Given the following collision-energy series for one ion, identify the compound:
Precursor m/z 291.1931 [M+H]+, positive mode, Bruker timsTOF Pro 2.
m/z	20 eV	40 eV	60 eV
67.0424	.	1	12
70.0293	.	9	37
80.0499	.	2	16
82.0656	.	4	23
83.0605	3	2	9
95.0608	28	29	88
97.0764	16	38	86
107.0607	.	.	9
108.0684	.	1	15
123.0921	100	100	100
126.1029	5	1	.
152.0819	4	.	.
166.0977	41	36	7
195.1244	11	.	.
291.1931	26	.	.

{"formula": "C14H22N6O", "smiles": "Cc1nn(C)cc1C(C)NC(=O)N(C)Cc1cnn(C)c1"}
